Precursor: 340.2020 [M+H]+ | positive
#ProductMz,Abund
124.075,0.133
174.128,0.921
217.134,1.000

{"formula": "C20H25N3O2", "fragments": "217.134 C13H17N2O+; 174.128 C12H16N+; 124.075 C7H10NO+", "smiles": "COc1ccccc1NC(=O)NCCc1ccc2c(c1)CCCN2C", "instrument": "Orbitrap ID-X", "collision_energy": "20% (normalized)"}
